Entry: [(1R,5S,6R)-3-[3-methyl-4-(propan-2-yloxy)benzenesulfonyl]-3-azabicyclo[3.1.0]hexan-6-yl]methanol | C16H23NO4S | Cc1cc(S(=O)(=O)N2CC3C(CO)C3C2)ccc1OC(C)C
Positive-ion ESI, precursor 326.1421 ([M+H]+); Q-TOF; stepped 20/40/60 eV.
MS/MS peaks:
strong (>30%): 77.039 79.055 107.050 171.011 213.058
medium (5-30%): 96.081 123.044
